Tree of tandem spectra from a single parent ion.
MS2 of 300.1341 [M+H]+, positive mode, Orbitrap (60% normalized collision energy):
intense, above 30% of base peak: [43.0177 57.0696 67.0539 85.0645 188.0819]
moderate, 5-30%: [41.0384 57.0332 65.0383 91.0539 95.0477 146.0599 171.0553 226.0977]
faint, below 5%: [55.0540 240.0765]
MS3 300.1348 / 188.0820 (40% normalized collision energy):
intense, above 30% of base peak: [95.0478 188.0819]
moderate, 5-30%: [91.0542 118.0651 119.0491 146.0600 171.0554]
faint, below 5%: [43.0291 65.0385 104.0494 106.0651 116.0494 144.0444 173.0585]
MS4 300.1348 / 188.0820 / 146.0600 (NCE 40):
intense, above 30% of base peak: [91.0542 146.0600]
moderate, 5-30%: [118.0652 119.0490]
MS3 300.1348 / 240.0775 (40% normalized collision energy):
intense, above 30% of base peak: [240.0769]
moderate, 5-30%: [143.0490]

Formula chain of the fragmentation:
C16H18N3O3+, minus C6H8O2 gives C10H10N3O+, minus CH2N2 gives C9H8NO+
C16H18N3O3+, minus C3H8O gives C13H10N3O2+
- Formula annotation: C16H17N3O3
- Structure, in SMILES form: O=C(Nc1ncc(Oc2ccccc2)cn1)C1CCCCO1
